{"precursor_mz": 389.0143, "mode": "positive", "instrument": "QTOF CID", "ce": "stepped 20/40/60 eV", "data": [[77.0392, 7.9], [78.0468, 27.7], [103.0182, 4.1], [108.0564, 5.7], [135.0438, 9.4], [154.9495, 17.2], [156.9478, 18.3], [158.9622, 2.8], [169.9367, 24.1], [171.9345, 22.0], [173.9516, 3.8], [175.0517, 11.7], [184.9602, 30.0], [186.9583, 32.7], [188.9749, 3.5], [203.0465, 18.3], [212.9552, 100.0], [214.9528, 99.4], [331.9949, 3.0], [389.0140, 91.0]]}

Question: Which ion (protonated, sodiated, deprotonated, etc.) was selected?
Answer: [M+H]+
Question: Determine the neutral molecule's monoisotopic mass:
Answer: 388.0059
Question: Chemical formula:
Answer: C17H13BrN2O4
Question: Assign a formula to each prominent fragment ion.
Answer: 212.9552 C8H6BrO2+; 184.9602 C7H6BrO+; 78.0468 C6H6+
Question: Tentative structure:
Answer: COc1ccc(Br)c(C(=O)Nc2ccc3c(c2)C(=O)N(C)C3=O)c1
